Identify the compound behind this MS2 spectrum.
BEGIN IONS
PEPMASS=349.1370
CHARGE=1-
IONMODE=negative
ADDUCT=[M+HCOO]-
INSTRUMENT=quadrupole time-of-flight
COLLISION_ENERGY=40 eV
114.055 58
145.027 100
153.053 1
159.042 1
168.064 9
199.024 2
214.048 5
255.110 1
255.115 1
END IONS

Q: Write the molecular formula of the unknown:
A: C14H19F3N2O2
Q: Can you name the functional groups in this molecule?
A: alcohol; urea; benzene ring; trifluoromethyl
Q: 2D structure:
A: CCC(CO)NC(=O)NC(C)c1ccc(C(F)(F)F)cc1
